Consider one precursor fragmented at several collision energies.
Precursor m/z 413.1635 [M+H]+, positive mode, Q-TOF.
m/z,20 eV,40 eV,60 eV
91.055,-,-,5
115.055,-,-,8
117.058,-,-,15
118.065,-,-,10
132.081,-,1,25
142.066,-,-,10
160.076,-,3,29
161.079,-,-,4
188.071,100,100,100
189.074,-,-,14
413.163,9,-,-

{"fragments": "188.071 C11H10NO2+; 160.076 C10H10NO+; 132.081 C9H10N+; 117.058 C8H7N+", "formula": "C23H25ClN2O3", "smiles": "c1cc2c(cc1C(=O)NCC1(c3ccc(Cl)cc3)CCOCC1)CCC(=O)N2C"}
